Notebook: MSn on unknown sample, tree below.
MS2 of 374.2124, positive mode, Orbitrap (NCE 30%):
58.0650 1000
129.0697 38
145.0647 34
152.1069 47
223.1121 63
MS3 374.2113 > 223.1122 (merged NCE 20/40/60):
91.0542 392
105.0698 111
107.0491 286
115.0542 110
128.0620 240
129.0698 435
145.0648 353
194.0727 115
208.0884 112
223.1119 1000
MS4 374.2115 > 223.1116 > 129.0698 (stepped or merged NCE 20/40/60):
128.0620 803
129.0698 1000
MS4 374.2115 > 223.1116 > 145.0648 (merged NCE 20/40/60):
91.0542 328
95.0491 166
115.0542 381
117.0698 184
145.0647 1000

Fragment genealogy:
C25H28NO2+ -(C9H13NO)-> C16H15O+ -(C6H6O)-> C10H9+
C25H28NO2+ -(C9H13NO)-> C16H15O+ -(C6H6)-> C10H9O+
Ion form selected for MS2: [M+H]+
What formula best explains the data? C25H27NO2
Proposed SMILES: c1cc(C(=C(CC)c2ccccc2)c2ccc(OCCNC)cc2)ccc1O
What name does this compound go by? Endoxifen
Has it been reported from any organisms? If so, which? Homo sapiens
